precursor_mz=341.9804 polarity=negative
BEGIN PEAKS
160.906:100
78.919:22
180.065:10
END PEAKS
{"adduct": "[M-H]-", "formula": "C13H14BrNO3S", "smiles": "O=C(NC1C2CCC(C2)C1C(=O)O)c1sccc1Br", "instrument": "Bruker timsTOF Pro 2", "collision_energy": "40 eV", "ccs": "168.9"}
